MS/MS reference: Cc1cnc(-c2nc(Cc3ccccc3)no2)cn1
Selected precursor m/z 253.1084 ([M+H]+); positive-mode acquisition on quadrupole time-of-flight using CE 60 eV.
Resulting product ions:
Product m/z	Abundance	annotation
65.039	0.06
66.035	0.04
89.039	0.05	C7H5+
91.055	1.00	C7H7+
93.045	0.03	C5H5N2+
104.050	0.04
131.060	0.02	C8H7N2+
